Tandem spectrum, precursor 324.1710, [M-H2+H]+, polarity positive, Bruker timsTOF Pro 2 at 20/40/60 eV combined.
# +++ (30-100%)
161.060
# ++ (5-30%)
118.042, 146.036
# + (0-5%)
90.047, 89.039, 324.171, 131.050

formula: C19H23N3O2
smiles: COc1ccc2oc(CN3CCC(Cc4cnn(C)c4)C3)cc2c1
